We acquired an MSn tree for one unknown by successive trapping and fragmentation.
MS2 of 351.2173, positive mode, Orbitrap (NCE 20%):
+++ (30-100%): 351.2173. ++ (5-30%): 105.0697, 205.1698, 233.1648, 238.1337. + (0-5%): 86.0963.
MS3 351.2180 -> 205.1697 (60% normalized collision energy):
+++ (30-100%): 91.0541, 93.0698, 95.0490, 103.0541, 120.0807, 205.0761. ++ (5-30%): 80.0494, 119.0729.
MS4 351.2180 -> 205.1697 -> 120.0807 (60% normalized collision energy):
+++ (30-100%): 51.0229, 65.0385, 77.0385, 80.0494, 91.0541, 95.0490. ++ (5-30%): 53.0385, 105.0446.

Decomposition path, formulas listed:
C21H27N4O+ -(C8H6N2O)-> C13H21N2+ -(C5H11N)-> C8H10N+
1. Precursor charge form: [M+H]+
2. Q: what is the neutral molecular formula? C21H26N4O
3. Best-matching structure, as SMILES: CC(C)(C)C(N)C(=O)NCc1cccc(Cn2cnc3ccccc32)c1
